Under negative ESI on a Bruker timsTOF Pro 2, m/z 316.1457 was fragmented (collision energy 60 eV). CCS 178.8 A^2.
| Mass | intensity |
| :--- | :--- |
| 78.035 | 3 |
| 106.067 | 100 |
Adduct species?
[M-H]-
Candidate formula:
C20H19N3O
Label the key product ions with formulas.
106.067 C7H8N-; 78.035 C5H4N-
Give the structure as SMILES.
Cc1cnccc1CC(=O)NC(c1ccccc1)c1ccncc1
